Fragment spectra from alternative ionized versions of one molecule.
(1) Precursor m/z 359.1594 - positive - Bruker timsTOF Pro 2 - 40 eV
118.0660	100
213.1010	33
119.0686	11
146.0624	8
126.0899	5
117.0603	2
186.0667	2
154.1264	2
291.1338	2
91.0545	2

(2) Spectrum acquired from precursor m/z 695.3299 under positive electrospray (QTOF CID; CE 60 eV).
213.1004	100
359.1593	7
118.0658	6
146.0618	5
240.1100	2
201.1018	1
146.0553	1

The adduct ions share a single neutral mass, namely 336.1702 from 359.1594 as [M+Na]+, 336.1703 from 695.3299 as [2M+Na]+.
Formula: C18H20N6O
Fragments: from the [M+Na]+ precursor, 146.0624 C9H8NO+, 118.0660 C8H8N+
Smiles: CN(C)C(=O)Cc1ccccc1NCc1nnnn1-c1ccccc1
Name: N,N-dimethyl-2-(2-{[(1-phenyl-1H-1,2,3,4-tetrazol-5-yl)methyl]amino}phenyl)acetamide
